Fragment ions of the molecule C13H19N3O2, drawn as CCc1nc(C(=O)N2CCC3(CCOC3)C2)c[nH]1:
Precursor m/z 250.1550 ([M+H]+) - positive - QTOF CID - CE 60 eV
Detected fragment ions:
Abundant (over 30%) at m/z 95.061 123.056.
Less abundant (5 to 30%) at m/z 80.050.
Low abundance (up to 5%) at m/z 68.050 80.037 96.045 108.033 128.108.
CCS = 161.6
